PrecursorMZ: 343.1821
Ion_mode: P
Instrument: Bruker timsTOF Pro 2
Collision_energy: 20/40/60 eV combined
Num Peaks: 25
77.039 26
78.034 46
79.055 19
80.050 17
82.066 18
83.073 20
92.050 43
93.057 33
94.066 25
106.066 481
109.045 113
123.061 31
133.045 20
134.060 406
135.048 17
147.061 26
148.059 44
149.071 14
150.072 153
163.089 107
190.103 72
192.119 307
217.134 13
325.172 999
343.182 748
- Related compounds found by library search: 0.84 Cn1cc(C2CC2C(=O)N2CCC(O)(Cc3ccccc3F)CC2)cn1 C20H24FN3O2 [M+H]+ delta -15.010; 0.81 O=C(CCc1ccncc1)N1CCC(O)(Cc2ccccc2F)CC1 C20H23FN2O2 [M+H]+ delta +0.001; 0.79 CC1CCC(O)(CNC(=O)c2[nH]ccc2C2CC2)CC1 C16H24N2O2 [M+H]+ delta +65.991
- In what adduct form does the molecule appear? [M+H]+
- What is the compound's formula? C20H23FN2O2
- Structurally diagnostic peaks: 109.045 = fluorobenzyl
- Predicted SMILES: O=C(CCc1cccnc1)N1CCC(O)(Cc2ccccc2F)CC1
